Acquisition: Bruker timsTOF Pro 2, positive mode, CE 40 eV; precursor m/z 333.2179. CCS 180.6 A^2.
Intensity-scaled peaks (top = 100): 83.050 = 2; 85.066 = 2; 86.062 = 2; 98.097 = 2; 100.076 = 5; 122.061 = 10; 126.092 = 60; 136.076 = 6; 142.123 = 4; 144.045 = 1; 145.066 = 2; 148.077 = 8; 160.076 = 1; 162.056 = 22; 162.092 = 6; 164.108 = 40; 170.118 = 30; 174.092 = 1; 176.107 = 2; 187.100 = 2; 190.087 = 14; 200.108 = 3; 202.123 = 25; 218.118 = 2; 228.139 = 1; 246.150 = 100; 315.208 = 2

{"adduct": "[M+H]+", "neutral_mass": "332.2100", "precursor_ion": "C19H29N2O3+", "fragments": "246.150 C15H20NO2+; 202.123 C13H16NO+; 170.118 C9H16NO2+; 164.108 C10H14NO+; 126.092 C7H12NO+", "diagnostic_ions": "100.076 = methylene-morpholinium", "formula": "C19H28N2O3", "smiles": "CC1CCN(C(=O)CCCCN2CCOCC2)c2c(O)cccc21"}
